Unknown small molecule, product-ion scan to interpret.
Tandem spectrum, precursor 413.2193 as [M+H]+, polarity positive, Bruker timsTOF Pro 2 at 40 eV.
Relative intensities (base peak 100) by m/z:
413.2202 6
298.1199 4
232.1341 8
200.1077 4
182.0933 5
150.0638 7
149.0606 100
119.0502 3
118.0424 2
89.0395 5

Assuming [M+H]+, what neutral mass results? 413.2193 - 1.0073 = 412.2120 Da.
There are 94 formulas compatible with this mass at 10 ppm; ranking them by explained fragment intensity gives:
C19H29FN4O5 -0.4 ppm, 100%
C15H28N10O2S +0.7 ppm, 100%
C20H33N2O5P -1.7 ppm, 100%
C22H28N4O4 +2.3 ppm, 100%
C12H26F2N10O4 +3.3 ppm, 100%
Result: C22H28N4O4 (+2.3 ppm, RDBE 11). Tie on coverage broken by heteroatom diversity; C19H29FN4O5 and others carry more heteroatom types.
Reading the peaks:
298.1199 C16H16N3O3+, loss of C6H13NO
232.1341 C14H18NO2+, loss of C8H11N3O2
200.1077 C13H14NO+, loss of C9H15N3O3
182.0933 C8H12N3O2+, loss of C14H17NO2
149.0606 C9H9O2+, loss of C13H20N4O2
119.0502 C8H7O+, loss of C14H22N4O3
89.0395 C7H5+, loss of C15H24N4O4
For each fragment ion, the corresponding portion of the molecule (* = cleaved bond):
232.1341 *C1CCCN(C(=O)c2ccc(COC)cc2)C1
200.1077 *Cc1ccc(C(=O)N2CCCC(*)C2)cc1
182.0933 *n1ncc(N2CCOCC2)cc1=O
149.0606 *C(=O)c1ccc(COC)cc1
The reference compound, COCc1ccc(C(=O)N2CCCC(n3ncc(N4CCOCC4)cc3=O)C2)cc1, has the formula C22H28N4O4.
